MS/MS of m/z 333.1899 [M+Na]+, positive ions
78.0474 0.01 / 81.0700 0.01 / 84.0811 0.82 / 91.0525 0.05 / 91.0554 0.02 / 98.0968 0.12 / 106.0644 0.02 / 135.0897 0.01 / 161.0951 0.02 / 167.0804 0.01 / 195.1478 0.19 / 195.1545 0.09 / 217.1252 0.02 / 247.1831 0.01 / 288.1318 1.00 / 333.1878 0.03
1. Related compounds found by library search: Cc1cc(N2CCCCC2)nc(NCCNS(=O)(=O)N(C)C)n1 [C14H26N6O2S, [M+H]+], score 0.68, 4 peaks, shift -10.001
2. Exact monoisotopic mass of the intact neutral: 310.2005
3. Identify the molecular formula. C15H26N4O3
4. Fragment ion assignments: 288.1318 C13H19N3NaO3+; 98.0968 C6H12N+; 84.0811 C5H10N+
5. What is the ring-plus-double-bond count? 5
6. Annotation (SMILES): C1(C(=O)N2CCCC2)CCCCN1CC(=O)NC(=O)NCC
7. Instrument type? Bruker timsTOF Pro 2
8. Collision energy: stepped 20/40/60 eV
9. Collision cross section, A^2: 183.2
